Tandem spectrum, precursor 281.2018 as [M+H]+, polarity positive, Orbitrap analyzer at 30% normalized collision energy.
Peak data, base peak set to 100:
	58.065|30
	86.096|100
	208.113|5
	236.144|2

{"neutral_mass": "280.1939", "precursor_ion": "C19H25N2+", "fragments": "208.113 C15H14N+; 86.096 C5H12N+; 58.065 C3H8N+", "formula": "C19H24N2", "rdbe": "9", "smiles": "CN(C)CCCN1c2ccccc2CCc2ccccc21", "name": "imipramine"}
